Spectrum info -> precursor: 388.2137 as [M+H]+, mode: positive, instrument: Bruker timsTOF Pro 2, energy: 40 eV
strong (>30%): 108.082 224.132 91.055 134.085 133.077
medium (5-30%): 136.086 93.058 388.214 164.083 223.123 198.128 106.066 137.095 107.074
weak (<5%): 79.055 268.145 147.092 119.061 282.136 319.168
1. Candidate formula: C23H25N5O
2. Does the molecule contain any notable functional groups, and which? amide; aniline nitrogen; benzene ring
3. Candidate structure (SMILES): Cn1nnc2c1CC(C(=O)N1CCN(Cc3ccccc3)c3ccccc31)CC2
